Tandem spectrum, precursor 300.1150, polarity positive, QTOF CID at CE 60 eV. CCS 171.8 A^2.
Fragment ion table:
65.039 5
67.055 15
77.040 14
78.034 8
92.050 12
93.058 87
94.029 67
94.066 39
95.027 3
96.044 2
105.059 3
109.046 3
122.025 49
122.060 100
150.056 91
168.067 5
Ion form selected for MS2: [M+H]+
What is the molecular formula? C16H14FN3O2
What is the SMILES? Cc1cc(-c2noc(-c3coc(C4CCC4)n3)n2)ccc1F
